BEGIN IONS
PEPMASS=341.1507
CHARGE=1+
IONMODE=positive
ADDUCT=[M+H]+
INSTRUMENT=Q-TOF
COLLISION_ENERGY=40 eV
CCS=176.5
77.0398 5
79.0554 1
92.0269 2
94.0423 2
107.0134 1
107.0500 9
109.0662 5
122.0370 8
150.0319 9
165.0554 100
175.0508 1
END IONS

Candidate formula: C19H20N2O4
Structure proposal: COc1ccc(OC)c(C(=O)N2CCCc3c(C(N)=O)cccc32)c1
